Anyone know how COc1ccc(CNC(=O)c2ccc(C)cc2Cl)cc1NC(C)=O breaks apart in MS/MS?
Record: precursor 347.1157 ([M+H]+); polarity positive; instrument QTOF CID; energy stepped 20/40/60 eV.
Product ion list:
(178.0872,100) [C10H12NO2+]|(166.0875,8) [C9H12NO2+]|(153.0111,5) [C8H6ClO+]|(146.0606,15) [C9H8NO+]|(137.0605,3)|(136.0763,14) [C8H10NO+]|(124.0765,7) [C7H10NO+]|(121.0529,19)|(105.0346,2) [C7H5O+]|(94.0419,3)|(93.0576,2) [C6H7N+]
CCS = 180.2
